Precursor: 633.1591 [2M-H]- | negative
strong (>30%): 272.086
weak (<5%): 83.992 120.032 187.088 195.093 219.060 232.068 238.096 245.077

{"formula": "C15H15N3O3S", "smiles": "O=C(O)c1cccc(C(=O)NC2(c3nccs3)CCCC2)n1", "instrument": "Bruker timsTOF Pro 2", "collision_energy": "60 eV", "ccs": "244.9"}
